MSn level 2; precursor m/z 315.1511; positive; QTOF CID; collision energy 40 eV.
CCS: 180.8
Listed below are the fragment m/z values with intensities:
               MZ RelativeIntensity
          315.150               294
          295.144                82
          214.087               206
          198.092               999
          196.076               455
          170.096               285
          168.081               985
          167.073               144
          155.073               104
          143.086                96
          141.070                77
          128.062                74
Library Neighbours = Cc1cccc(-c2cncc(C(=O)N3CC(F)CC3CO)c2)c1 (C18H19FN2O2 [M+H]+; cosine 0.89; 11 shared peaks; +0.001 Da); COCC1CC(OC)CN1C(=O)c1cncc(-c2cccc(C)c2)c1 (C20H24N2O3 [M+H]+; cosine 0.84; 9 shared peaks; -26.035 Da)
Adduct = [M+H]+
Formula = C18H19FN2O2
Groups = amide, alcohol, benzene ring, pyridine, pyrrolidine
Smiles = Cc1ccc(-c2cncc(C(=O)N3CC(F)CC3CO)c2)cc1
Name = [(2S,4S)-4-fluoro-1-[5-(4-methylphenyl)pyridine-3-carbonyl]pyrrolidin-2-yl]methanol
